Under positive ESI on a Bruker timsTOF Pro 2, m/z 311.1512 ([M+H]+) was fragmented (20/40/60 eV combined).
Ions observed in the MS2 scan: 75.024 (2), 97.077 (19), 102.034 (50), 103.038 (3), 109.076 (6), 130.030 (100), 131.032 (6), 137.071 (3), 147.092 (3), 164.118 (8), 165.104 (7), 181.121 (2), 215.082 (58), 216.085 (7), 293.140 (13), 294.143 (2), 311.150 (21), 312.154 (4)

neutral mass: 310.1430
precursor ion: C17H19N4O2+
fragments: 293.140 C17H17N4O+, 215.082 C12H11N2O2+, 165.104 C9H13N2O+, 164.118 C9H14N3+, 130.030 C8H4NO+, 109.076 C6H9N2+, 102.034 C7H4N+, 97.077 C5H9N2+
neutral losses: H2O (water) to 293.140
formula: C17H18N4O2
rdbe: 11
groups: amide, nitrile, benzene ring, pyrazole
smiles: Cc1c(C2OCCC2NC(=O)c2ccc(C#N)cc2)cnn1C
